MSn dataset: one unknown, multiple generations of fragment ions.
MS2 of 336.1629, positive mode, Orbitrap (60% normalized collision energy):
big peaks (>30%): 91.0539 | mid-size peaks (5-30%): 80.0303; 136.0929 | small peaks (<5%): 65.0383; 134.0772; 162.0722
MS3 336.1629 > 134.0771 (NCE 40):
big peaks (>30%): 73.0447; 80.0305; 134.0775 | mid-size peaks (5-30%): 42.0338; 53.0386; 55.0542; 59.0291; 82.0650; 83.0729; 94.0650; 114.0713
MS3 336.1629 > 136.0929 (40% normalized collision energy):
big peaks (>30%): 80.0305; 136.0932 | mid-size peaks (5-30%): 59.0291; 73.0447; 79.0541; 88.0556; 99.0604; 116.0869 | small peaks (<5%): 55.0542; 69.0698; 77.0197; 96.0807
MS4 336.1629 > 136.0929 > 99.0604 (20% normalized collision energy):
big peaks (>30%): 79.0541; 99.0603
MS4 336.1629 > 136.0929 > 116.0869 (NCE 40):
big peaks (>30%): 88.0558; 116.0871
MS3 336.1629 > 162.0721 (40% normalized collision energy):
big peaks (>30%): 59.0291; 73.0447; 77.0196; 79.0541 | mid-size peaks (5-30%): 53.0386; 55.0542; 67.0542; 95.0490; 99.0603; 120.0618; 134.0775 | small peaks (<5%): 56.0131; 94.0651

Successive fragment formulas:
C16H20F2N5O+ -(C10H10N4O)-> C6H10F2N+
C16H20F2N5O+ -(C10H8N4O)-> C6H12F2N+ -(FH4N)-> C6H8F+
C16H20F2N5O+ -(C10H8N4O)-> C6H12F2N+ -(FH)-> C6H11FN+
C16H20F2N5O+ -(C9H10N4)-> C7H10F2NO+
{"adduct": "[M+H]+", "formula": "C16H19F2N5O", "smiles": "O=C(Nc1cn(Cc2ccccc2)nn1)N1CCCCC1C(F)F"}
